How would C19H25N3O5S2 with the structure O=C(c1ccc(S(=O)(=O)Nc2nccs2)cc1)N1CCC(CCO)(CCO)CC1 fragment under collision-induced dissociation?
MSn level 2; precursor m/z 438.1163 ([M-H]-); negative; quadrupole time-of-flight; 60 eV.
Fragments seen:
93.072(14)
97.995(16)
120.046(72)
146.061(43)
228.138(16)
240.140(15)
274.146(18)
292.157(100)
CCS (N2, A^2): 201.3
